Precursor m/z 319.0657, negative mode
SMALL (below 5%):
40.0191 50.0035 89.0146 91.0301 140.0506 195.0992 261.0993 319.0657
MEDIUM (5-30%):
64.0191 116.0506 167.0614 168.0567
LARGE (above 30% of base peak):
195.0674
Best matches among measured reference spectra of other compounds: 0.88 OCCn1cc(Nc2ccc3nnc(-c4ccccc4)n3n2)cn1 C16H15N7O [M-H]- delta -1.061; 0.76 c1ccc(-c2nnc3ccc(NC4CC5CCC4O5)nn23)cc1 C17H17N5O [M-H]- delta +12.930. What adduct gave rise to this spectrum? [M-H]-. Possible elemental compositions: C7H16ClF2N6O2P (+0.3 ppm), C17H12N4OS (-0.6 ppm), C13H18Cl2F4 (+2.5 ppm), C12H16O10 (-4.3 ppm), C18H13N2O2P (+4.7 ppm); 36 CHNOPSFCl formulas within 5 ppm. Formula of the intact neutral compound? C17H12N4OS. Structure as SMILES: Oc1ccc(Sc2ccc3nnc(-c4ccccc4)n3n2)cc1. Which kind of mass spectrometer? Orbitrap ID-X, MSn scans merged into one pseudo-MS2. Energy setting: NCE 20/30/40/60 merged.
